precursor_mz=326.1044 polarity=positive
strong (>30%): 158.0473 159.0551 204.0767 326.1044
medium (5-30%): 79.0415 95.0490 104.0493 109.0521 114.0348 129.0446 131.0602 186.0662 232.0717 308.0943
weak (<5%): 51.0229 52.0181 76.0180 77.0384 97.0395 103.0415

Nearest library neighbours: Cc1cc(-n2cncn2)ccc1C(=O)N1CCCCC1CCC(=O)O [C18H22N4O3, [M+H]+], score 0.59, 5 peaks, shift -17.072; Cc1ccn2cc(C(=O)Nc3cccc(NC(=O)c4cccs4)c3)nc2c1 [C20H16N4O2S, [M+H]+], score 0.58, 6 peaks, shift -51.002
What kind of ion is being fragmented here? [M+H]+
Proposed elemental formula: C16H12FN5O2
Which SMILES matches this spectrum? Cc1cc(Oc2cncnc2)cc(C(=O)Nc2ccc(F)cn2)n1
Identified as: Auglurant
Which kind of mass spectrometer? Orbitrap ID-X, MSn scans merged into one pseudo-MS2
CE: stepped or merged NCE 20/40/45/60
